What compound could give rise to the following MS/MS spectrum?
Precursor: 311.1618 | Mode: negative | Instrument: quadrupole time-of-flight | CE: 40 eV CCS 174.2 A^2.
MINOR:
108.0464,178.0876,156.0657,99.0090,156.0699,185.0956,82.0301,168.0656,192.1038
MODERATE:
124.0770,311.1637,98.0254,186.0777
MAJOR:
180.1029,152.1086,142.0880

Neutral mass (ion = [M-H]-): 311.1618 + 1.0073 = 312.1691 Da.
Candidate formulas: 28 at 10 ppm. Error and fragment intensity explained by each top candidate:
C15H24N2O5 +1.8 ppm, 99%
C16H20N6O -2.5 ppm, 93%
C9H25N6O4P +5.1 ppm, 99%
C13H21FN6O2 -6.2 ppm, 96%
C14H25N4O2P -7.8 ppm, 96%
Equal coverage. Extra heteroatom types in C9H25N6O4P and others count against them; C15H24N2O5 stands (+1.8 ppm, RDBE 5).
Fragment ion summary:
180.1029 C10H14NO2-, loss of C5H9NO3
178.0876 C10H12NO2-, loss of C5H11NO3
152.1086 C9H14NO-, loss of C6H9NO4
142.0880 C7H12NO2-, loss of C8H11NO3
124.0770 C7H10NO-, loss of C8H13NO4
108.0464 C6H6NO-, loss of C9H17NO4
98.0254 C4H4NO2-, loss of C11H19NO3
Interpreted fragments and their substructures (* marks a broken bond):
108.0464 *CCN1CC(*)CC1=O
Final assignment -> 4-[1-(2-methoxyethyl)-5-oxopyrrolidine-3-amido]cyclohexane-1-carboxylic acid, C15H24N2O5, N(C(=O)C1CC(=O)N(CCOC)C1)C1CCC(C(=O)O)CC1
